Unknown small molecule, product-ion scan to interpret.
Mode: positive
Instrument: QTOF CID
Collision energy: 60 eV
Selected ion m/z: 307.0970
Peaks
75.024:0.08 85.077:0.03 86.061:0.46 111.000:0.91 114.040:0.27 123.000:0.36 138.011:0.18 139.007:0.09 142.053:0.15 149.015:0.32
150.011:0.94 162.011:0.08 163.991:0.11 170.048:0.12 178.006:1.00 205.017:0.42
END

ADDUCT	[M+H]+
FORMULA	C14H15ClN4O2
SMILES	NC(=O)CCCNC(=O)c1c[nH]nc1-c1cccc(Cl)c1
